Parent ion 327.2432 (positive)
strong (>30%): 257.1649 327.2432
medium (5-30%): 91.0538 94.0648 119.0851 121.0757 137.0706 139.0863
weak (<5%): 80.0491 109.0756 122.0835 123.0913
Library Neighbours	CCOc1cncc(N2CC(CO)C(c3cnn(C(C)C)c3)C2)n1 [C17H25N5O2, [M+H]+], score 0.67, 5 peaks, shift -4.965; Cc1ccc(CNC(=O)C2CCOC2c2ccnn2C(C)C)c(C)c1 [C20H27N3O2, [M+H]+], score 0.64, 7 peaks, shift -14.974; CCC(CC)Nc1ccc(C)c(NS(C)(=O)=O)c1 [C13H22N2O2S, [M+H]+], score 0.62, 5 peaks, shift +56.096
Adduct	[M+H]+
Candidate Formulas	C21H30N2O (+0.3 ppm), C13H32ClFN6 (-0.5 ppm), C18H31FN2O2 (-3.2 ppm); 6 CHNOPSFCl formulas within 5 ppm
Formula	C21H30N2O
Rdbe	8
Class	Organooxygen compounds / Ethers
Smiles	CCC(CC)Nc1cc(C)nc(Oc2c(C)cc(C)cc2C)c1C
Instrument	Orbitrap ID-X
Collision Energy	merged NCE 20/60
